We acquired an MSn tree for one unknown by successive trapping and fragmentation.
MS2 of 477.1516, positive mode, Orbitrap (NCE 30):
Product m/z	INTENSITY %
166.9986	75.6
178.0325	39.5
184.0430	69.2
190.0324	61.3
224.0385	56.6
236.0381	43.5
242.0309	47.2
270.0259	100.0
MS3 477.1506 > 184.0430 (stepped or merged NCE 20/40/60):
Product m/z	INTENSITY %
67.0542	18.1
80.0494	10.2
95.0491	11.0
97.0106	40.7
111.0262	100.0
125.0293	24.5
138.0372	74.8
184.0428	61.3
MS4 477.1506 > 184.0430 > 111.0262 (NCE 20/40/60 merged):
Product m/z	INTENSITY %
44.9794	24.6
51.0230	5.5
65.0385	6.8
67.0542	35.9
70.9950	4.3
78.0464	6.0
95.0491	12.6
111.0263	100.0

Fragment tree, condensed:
C23H29N2O5S2+ -(C15H19NO3S)-> C8H10NO2S+ -(C2H3NO2)-> C6H7S+
adduct: [M+H]+
formula: C23H28N2O5S2
class: Organic acids and derivatives > Carboxylic acids and derivatives > Amino acids, peptides, and analogues
smiles: CCOC(=O)C(CCc1ccccc1)NC1CSC(c2cccs2)CN(CC(=O)O)C1=O
name: Temocapril
